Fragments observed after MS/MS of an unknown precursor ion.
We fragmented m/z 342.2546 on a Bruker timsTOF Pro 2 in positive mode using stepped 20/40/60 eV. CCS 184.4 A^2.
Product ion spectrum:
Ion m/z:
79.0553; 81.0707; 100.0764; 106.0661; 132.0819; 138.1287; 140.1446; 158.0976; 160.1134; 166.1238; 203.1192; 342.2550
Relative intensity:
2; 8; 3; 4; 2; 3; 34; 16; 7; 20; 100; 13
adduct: [M+H]+
formula: C21H31N3O
smiles: O=C(NCC1CCN(c2ccccc2)C1)N1CCCC1C1CCCC1
name: 2-cyclopentyl-N-[(1-phenylpyrrolidin-3-yl)methyl]pyrrolidine-1-carboxamide
